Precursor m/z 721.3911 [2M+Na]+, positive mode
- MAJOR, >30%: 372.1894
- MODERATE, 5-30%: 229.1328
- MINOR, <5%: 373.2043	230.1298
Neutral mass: 349.2002. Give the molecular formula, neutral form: C18H27N3O4. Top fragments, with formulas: 372.1894 C18H27N3NaO4+, 229.1328 C14H17N2O+. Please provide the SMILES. C(C)N1CC(CN(C)C(=O)NCC2COCCO2)Oc2ccccc21. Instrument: Bruker timsTOF Pro 2. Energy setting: 60 eV. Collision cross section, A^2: 258.7.
